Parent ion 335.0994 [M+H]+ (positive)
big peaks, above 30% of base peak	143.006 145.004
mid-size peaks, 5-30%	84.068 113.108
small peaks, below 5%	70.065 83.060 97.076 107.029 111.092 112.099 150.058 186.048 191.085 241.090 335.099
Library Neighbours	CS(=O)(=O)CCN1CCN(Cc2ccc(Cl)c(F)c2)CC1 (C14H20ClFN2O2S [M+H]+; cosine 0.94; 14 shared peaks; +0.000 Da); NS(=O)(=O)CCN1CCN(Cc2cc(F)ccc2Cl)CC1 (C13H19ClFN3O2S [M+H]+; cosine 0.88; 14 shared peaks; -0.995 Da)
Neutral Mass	334.0918
Candidate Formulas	C11H23FO6S2 (+0.3 ppm), C14H20ClFN2O2S (+1.0 ppm), C12H19FN4O2S2 (-3.7 ppm), C7H17ClF2N8OS (+5.6 ppm), C16H18ClF3O2 (-7.8 ppm); 90 CHNOPSFCl formulas within 10 ppm
Formula	C14H20ClFN2O2S
Fragments	150.058 C5H12NO2S+; 143.006 C7H5ClF+; 113.108 C6H13N2+; 111.092 C6H11N2+; 84.068 C4H8N2+
Smiles	CS(=O)(=O)CCN1CCN(Cc2ccc(F)cc2Cl)CC1
Instrument	Bruker timsTOF Pro 2
Collision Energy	40 eV
Ccs	168.9
